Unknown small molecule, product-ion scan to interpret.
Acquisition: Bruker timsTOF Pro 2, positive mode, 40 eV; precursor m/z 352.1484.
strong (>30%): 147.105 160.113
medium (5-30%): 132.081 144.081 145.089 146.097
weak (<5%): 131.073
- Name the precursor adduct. [M+H]+
- Formula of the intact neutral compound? C20H21N3OS
- Top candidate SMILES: Cc1ccc2c(c1)CCCN2CC(=O)Nc1sc2c(c1C#N)CCC2
